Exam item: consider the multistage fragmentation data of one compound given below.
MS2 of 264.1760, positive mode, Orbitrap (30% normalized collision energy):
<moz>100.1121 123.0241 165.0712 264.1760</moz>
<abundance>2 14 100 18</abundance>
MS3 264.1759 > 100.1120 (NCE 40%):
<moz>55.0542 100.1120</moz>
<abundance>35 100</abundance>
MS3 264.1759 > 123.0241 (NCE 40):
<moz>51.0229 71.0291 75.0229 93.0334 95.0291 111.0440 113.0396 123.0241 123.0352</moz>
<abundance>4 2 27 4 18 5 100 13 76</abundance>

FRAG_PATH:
C16H23FNO+ -(C10H9FO)-> C6H14N+
C16H23FNO+ -(C9H19N)-> C7H4FO+
Question: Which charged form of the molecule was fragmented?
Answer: [M+H]+
Question: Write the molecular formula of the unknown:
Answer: C16H22FNO
Question: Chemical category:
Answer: Organooxygen compounds / Carbonyl compounds
Question: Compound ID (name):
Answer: Melperone
Question: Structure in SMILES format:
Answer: CC1CCN(CCCC(=O)c2ccc(F)cc2)CC1
